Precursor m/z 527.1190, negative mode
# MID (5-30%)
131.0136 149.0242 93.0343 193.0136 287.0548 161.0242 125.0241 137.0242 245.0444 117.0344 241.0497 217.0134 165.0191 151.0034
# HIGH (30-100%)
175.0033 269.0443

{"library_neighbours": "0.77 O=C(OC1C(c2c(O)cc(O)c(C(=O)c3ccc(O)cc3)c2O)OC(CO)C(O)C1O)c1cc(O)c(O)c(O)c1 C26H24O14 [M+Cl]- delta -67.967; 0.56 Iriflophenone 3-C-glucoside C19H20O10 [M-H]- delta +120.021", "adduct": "[M-H]-", "candidate_formulas": "C26H24O12 (-0.9 ppm), C18H16F4N10O5 (+4.1 ppm), C19H28Cl2F2N6O3S (-4.9 ppm); 308 CHNOPSFCl formulas within 5 ppm", "formula": "C26H24O12", "precursor_ion": "C26H23O12-", "fragments": "287.0548 C15H11O6-; 269.0443 C15H9O5-; 149.0242 C8H5O3-; 131.0136 C8H3O2-; 93.0343 C6H5O-", "smiles": "O=C(OC1C(c2c(O)cc(O)c(C(=O)c3ccc(O)cc3)c2O)OC(CO)C(O)C1O)c1ccc(O)cc1", "name": "3-[2-O-(4-Hydroxybenzoyl)-beta-D-glucopyranosyl]-2,4,4',6-tetrahydroxybenzophenone", "instrument": "Orbitrap ID-X", "collision_energy": "NCE 60"}
